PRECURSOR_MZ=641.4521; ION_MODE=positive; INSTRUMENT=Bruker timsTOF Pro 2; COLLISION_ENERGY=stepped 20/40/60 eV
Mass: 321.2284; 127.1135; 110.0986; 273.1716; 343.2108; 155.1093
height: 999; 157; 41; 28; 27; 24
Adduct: [2M+H]+
Neutral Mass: 320.2212
Formula: C17H28N4O2
Precursor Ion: C34H57N8O4+
Fragments: 127.1135 C8H15O+, 110.0986 C7H12N+
Smiles: CC(C)(C(=O)N1CCCC(Cn2cncn2)C1)C1CCOCC1
